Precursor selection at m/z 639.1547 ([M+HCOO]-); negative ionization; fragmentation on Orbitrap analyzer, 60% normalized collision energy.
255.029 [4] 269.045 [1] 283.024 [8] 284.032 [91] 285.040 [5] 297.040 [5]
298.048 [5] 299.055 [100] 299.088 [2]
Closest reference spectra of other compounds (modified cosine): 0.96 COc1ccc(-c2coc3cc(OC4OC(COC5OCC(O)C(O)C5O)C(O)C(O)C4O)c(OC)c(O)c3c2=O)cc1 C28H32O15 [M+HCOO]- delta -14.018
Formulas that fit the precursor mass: C31H28ClFN2O7 (-0.7 ppm), C34H23N6O3P (-0.7 ppm), C26H29Cl2FN6O5 (+0.7 ppm), C27H30O15 (-3.3 ppm), C21H35Cl2F3N6O2S2 (-4.6 ppm); 450 CHNOPSFCl formulas within 5 ppm
Neutral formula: C27H30O15
Which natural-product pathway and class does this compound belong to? Shikimates and Phenylpropanoids > Flavonoids
Top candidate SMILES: c12c(O)cc(OC3OC(CO)C(O)C(O)C3OC3OCC(O)(CO)C3O)cc1oc(-c1ccc(O)c(OC)c1)cc2=O
Assigned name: 3'-Methoxyapiin
Taxa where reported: Apium graveolens
